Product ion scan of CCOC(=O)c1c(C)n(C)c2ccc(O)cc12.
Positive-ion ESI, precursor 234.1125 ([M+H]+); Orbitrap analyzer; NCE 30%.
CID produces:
mz = 147.0675; 160.0752; 161.0833; 162.0910; 188.0704; 190.1223; 206.0809; 234.1121
rel_int = 9; 3; 58; 81; 100; 8; 14; 5
annotation = C9H9NO+; C10H10NO+; C10H11NO+; C10H12NO+; C11H10NO2+; C12H16NO+; C11H12NO3+; C13H16NO3+
